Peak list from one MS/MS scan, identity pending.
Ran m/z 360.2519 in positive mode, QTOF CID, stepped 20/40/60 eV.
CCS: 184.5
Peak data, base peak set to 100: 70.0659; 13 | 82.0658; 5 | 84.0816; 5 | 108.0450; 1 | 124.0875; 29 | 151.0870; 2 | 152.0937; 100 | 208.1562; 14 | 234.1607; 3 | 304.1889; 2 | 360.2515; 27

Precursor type [M+H]+; M(neutral) = 360.2519 - 1.0073 = 359.2446 Da.
At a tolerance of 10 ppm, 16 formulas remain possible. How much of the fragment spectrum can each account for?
C15H30FN7O2 +0.3 ppm, 100%
C16H34N5O2P -1.1 ppm, 98%
C18H29N7O +3.5 ppm, 100%
C15H33N7OS -5.9 ppm, 98%
Tie-break: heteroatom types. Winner C18H29N7O (+3.5 ppm, RDBE 8); runner-up C15H30FN7O2 needs more element kinds.
Formulas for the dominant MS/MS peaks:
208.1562 C10H18N5+, loss of C8H12N2O
152.0937 C6H10N5+, loss of C12H20N2O
124.0875 C6H10N3+, loss of C12H20N4O
84.0816 C5H10N+, loss of C13H20N6O
82.0658 C5H8N+, loss of C13H22N6O
70.0659 C4H8N+, loss of C14H22N6O; pyrrolinium (proline/pyrrolidine immonium)
Explained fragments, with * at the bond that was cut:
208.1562 *C1CCN(Cc2nnnn2C(C)(C)C)C1
84.0816 *CN1CCC(*)C1
82.0658 *CN1CCC(*)C1
70.0659 *C1CCN(*)C1
This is {[4-({1-[(1-tert-butyl-1H-1,2,3,4-tetrazol-5-yl)methyl]pyrrolidin-3-yl}oxy)pyridin-2-yl]methyl}dimethylamine (C18H29N7O): c1cnc(CN(C)C)cc1OC1CCN(Cc2nnnn2C(C)(C)C)C1
